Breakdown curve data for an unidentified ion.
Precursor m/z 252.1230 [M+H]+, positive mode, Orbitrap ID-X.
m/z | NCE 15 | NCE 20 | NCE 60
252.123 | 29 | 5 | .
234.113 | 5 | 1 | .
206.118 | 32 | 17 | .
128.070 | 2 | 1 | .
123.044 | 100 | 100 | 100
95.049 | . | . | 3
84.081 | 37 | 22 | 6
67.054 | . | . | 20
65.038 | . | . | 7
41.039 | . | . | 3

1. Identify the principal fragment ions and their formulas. 206.118 C12H16NO2+; 123.044 C7H7O2+; 84.081 C5H10N+; 67.054 C5H7+
2. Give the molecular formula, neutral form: C13H17NO4
3. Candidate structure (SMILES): Cc1cc(C)c(C(=O)N2CCCCC2C(=O)O)o1
